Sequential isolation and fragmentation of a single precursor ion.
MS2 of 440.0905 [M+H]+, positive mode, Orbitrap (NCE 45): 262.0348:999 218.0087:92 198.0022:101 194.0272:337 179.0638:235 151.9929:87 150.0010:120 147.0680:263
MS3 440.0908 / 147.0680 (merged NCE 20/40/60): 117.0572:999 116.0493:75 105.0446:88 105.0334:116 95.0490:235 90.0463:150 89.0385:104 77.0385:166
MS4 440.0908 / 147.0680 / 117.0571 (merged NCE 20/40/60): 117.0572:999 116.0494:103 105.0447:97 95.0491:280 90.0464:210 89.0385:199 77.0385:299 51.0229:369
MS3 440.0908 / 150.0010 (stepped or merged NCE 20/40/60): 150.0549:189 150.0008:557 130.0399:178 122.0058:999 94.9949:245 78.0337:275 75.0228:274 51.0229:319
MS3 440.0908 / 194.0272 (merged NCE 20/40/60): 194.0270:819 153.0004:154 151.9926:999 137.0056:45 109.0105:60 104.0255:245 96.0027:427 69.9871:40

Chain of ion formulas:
C19H20F2N3O3S2+, minus C10H11F2N2O2S2 gives C9H9NO+, minus CH2O gives C8H7N+
C19H20F2N3O3S2+, minus C12H16F2N2O2S gives C7H4NOS+
C19H20F2N3O3S2+, minus C10H12F2N2OS gives C9H8NO2S+
Elemental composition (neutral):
C19H19F2N3O3S2
Identity:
2-difluoromethanesulfonyl-N-{2-[3,5-dimethyl-4-(thiophen-3-yl)-1H-pyrazol-1-yl]ethyl}benzamide
In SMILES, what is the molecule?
Cc1nn(CCNC(=O)c2ccccc2S(=O)(=O)C(F)F)c(C)c1-c1ccsc1
